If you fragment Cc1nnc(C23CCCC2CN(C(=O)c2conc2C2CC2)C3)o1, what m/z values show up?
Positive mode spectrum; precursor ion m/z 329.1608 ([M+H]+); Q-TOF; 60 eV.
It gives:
+++, >30%: 68.0133 [C3H2NO+],77.0386,79.0545 [C6H7+],80.0496 [C5H6N+],81.0703 [C6H9+],108.0455 [C6H6NO+],109.0653,110.0971 [C7H12N+],111.0559 [C5H7N2O+],151.0874 [C8H11N2O+],165.1034 [C9H13N2O+],194.1300 [C10H16N3O+]
++, 5-30%: 91.0543 [C7H7+],108.0811 [C7H10N+],152.1194 [C8H14N3+]
